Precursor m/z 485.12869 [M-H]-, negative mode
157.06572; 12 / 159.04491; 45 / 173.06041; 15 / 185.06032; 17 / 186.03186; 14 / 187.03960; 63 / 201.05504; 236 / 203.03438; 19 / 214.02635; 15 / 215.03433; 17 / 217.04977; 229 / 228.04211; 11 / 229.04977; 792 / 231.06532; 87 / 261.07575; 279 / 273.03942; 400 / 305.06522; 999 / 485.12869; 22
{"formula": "C21H26O13", "fragments": "305.06522 C15H13O7-, 273.03942 C14H9O6-, 229.04977 C13H9O4-", "groups": "lactone; phenol; alcohol; methoxy; benzene ring", "smiles": "COC1CC(OC(O)C(O)C(O)C(O)C(O)CO)c2c(cc3cc(C)oc(=O)c3c2O)OC1=O", "instrument": "Orbitrap ID-X", "collision_energy": "stepped or merged NCE 15/20/60"}
